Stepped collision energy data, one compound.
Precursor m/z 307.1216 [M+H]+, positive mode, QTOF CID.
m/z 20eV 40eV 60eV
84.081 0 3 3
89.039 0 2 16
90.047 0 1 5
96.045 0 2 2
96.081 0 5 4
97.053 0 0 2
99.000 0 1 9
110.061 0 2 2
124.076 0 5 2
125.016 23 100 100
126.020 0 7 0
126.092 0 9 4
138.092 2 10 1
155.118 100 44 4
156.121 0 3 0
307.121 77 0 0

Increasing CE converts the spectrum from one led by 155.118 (C8H15N2O+) to one led by 125.016 (C7H6Cl+).
- Provide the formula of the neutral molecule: C16H19ClN2O2
- Suggested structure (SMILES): CN1CC2C(CCCN2C(=O)Cc2ccccc2Cl)C1=O
